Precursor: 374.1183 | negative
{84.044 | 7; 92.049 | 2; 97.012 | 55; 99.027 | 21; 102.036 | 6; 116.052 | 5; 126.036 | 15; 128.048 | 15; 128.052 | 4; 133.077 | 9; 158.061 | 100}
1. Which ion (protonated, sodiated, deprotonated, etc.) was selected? [M+HCOO]-
2. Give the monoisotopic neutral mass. 329.1198
3. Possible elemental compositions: C17H19N3O2S (+0.9 ppm), C14H23ClF3NS (+2.8 ppm), C14H17F6NO (-4.1 ppm), C16H24ClNO2S (-4.7 ppm); 52 CHNOPSFCl formulas within 10 ppm
4. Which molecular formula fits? C17H19N3O2S
5. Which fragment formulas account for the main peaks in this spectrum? 158.061 C10H8NO-; 99.027 C5H7S-; 97.012 C5H5S-
6. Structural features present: lactam; urea; benzene ring; thiophene
7. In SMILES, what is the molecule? Cc1ccsc1CNC(=O)NC1CC(=O)N(c2ccccc2)C1
8. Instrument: Bruker timsTOF Pro 2
9. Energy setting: 60 eV
10. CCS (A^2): 195.1
